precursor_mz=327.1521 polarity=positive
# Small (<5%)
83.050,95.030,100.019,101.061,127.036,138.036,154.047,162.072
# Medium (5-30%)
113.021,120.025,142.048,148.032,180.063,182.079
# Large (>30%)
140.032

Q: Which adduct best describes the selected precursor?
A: [M+H]+
Q: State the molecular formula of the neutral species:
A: C16H20F2N2O3
Q: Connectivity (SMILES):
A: O=C(O)CCCCC(=O)NC1CCN(c2c(F)cccc2F)C1
Q: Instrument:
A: Bruker timsTOF Pro 2
Q: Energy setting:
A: 60 eV
Q: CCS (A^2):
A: 171.1
